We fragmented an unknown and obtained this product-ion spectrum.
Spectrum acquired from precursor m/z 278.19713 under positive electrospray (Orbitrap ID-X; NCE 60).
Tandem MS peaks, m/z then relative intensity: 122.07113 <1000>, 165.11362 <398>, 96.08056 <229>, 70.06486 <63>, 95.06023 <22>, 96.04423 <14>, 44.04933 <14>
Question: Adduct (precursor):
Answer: [M+H]+
Question: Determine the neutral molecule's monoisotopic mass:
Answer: 277.1903
Question: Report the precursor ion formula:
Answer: C14H24N5O+
Question: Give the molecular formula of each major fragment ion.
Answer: 165.11362 C8H13N4+; 122.07113 C6H8N3+; 96.08056 C6H10N+
Question: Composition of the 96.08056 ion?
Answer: C6H10N+
Question: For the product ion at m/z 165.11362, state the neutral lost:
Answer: C6H11NO
Question: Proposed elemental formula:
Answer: C14H23N5O
Question: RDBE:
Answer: 6
Question: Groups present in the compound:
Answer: amide, tertiary amine, piperidine
Question: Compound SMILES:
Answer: O=C(CN1CCC(c2ncn[nH]2)CC1)N1CCCCC1
